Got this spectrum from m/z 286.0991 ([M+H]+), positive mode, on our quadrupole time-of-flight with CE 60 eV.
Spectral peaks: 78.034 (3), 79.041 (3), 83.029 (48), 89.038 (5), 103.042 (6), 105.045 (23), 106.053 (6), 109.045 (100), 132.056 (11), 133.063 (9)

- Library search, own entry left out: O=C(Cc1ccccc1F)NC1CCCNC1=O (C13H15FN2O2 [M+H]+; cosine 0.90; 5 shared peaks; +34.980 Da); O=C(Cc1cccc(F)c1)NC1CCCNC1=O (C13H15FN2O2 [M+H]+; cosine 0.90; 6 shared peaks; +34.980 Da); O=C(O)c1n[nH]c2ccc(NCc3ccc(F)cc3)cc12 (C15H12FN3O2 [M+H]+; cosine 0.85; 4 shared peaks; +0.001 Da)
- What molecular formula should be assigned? C15H12FN3O2
- Rings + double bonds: 11
- Annotation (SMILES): O=C(O)c1n[nH]c2ccc(NCc3cccc(F)c3)cc12
